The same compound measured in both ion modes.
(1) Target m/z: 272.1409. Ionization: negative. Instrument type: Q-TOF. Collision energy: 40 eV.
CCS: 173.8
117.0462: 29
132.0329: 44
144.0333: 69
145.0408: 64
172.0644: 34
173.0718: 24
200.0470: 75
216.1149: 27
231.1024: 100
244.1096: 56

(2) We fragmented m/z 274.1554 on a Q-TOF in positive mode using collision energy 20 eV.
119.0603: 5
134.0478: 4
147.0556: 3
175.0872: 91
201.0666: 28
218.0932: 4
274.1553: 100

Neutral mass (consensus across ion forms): 273.1482 from 272.1409 as [M-H]-; 273.1481 from 274.1554 as [M+H]+
1. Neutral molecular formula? C15H19N3O2
2. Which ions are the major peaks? from the [M-H]- precursor, 244.1096 C13H14N3O2-; 231.1024 C12H13N3O2-; 200.0470 C10H6N3O2-; 145.0408 C8H5N2O-; 144.0333 C8H4N2O-
3. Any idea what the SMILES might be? c1cc2[nH]c(=O)n(C3CC3)c2cc1C(=O)NCC(C)C
